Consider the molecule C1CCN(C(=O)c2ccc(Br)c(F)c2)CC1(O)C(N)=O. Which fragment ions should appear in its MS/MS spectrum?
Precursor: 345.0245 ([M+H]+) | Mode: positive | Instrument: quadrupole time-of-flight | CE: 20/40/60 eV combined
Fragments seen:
1) 84.0812/3 [C5H10N+]
2) 94.0221/5 [C6H3F+]
3) 127.0874/6 [C6H11N2O+]
4) 172.9404/40 [C6H3BrF+]
5) 200.9363/100 [C7H3BrFO+]
6) 300.0034/42 [C12H12BrFNO2+]
7) 327.0143/2 [C13H13BrFN2O2+]
8) 345.0244/29 [C13H15BrFN2O3+]
CCS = 166.5
